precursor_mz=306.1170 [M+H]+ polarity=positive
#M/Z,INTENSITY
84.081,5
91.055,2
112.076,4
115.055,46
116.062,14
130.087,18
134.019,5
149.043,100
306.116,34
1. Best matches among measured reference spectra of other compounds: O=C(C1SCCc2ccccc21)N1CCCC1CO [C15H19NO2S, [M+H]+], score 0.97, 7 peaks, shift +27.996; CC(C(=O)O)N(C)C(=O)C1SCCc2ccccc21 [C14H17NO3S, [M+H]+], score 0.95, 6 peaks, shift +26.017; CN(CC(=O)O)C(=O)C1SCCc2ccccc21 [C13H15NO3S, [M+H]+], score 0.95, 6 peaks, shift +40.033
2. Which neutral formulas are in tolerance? C16H19NO3S (+3.8 ppm), C12H19NO8 (-4.4 ppm), C15H22Cl2FN (-5.3 ppm), C11H20ClN5OS (+6.6 ppm); 37 CHNOPSFCl formulas within 10 ppm
3. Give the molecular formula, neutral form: C16H19NO3S
4. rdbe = 8
5. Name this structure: 1-(3,4-dihydro-1H-2-benzothiopyran-1-carbonyl)-3-methylpyrrolidine-3-carboxylic acid
6. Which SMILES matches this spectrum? C1(C)(C(=O)O)CCN(C(=O)C2SCCc3ccccc32)C1
7. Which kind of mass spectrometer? Bruker timsTOF Pro 2
8. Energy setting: stepped 20/40/60 eV
9. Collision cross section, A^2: 167.0
